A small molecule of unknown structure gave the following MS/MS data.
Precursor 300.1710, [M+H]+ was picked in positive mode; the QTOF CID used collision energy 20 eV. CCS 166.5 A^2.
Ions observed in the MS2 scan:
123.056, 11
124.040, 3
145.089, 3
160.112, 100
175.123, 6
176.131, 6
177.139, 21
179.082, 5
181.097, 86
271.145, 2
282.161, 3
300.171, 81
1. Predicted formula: C17H21N3O2
2. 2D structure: Cc1cc(CC(=O)N2Cc3ccccc3N(C)CC2C)no1
